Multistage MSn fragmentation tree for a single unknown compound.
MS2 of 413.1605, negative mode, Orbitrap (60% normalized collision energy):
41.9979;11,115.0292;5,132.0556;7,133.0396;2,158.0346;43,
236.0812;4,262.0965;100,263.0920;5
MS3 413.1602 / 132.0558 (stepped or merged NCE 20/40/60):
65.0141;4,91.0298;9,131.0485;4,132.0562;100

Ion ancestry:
C24H21N4O3-, minus C17H15NO3 gives C7H6N3-
{"adduct": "[M-H]-", "formula": "C24H22N4O3", "smiles": "CC(NC(=O)OCc1ccccc1)c1ccc(C(=O)Nc2ccnc3[nH]ccc23)cc1"}
